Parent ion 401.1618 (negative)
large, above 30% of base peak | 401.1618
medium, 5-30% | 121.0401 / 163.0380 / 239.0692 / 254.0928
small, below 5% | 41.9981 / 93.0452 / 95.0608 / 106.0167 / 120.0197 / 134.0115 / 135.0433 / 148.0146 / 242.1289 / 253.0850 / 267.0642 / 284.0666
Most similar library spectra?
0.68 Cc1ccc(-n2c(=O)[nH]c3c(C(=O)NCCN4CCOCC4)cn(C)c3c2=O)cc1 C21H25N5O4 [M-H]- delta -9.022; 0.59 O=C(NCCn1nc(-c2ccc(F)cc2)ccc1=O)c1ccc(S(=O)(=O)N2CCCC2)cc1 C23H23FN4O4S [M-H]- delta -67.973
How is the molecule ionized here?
[M-H]-
Formulas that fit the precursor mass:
C19H27FO8 (+0.2 ppm), C23H22N4O3 (-0.3 ppm), C12H27FN6O6S (-1.5 ppm), C20H31FO3S2 (-2.0 ppm), C21H27N2O4P (-4.4 ppm); 62 CHNOPSFCl formulas within 5 ppm
Molecular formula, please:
C23H22N4O3
Annotated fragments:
254.0928 C14H12N3O2-, 163.0380 C7H5N3O2-
How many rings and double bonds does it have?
15
Translate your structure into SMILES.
c1cccc(Cn2c(=O)[nH]c3c(C(=O)NC(C)c4ccccc4)cn(C)c3c2=O)c1
Instrument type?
Orbitrap ID-X
Which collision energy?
NCE 20/60 merged
